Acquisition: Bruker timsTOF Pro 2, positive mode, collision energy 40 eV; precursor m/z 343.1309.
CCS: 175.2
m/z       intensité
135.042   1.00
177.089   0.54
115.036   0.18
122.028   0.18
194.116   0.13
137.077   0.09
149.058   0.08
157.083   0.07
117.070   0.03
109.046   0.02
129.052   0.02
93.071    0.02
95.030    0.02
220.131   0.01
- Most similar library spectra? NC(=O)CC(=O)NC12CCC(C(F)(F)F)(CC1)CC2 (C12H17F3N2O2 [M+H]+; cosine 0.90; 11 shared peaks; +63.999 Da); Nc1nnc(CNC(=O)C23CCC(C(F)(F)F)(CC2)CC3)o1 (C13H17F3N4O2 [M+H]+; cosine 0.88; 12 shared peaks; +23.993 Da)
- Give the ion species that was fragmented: [M+H]+
- exact_mass_neutral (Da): 342.1225
- Give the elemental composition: C13H21F3N2O3S
- Peak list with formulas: 194.116 C9H15F3N+; 177.089 C9H12F3+; 149.058 C7H8F3+; 137.077 C9H10F+; 135.042 C6H6F3+; 122.028 C3H8NO2S+
- Which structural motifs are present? amide, sulfonamide, trifluoromethyl
- Identify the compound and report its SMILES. CC(NS(C)(=O)=O)C(=O)NC12CCC(C(F)(F)F)(CC1)CC2
